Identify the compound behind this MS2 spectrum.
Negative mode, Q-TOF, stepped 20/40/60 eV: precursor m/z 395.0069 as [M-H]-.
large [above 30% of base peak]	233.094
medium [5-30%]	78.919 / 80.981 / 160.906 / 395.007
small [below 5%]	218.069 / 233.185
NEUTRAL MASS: 396.0143
PRECURSOR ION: C16H16BrN2O3S-
FRAGMENTS: 233.094 C12H13N2O3-, 160.906 C4H2BrS-, 78.919 Br-
DIAGNOSTIC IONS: 78.919 = bromide
FORMULA: C16H17BrN2O3S
RDBE: 9
GROUPS: amide; methoxy; benzene ring; thiophene; aryl bromide
SMILES: c1(OC)cccc(CNC(=O)C(C)NC(=O)c2ccc(Br)s2)c1
